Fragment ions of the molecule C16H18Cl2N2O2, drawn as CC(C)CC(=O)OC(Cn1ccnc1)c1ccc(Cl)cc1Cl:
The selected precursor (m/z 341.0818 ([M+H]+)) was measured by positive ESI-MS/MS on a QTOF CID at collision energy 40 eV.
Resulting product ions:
85.0650 (1.000), 239.0150 (0.961), 170.9771 (0.683), 203.0380 (0.517), 69.0451 (0.408),
136.0082 (0.258), 221.0305 (0.086), 177.0333 (0.073), 176.0264 (0.055), 158.9773 (0.053)
CCS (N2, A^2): 182.0
